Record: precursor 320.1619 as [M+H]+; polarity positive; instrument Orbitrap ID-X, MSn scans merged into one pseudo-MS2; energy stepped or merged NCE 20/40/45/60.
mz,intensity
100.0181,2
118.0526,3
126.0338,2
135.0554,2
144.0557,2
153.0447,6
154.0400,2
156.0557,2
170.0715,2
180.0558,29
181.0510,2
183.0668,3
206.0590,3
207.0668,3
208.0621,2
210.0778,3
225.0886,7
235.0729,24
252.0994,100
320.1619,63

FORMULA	C17H17N7
SMILES	Nc1ncnc2c1c(-c1cnc3[nH]ccc3c1)nn2C1CCCC1
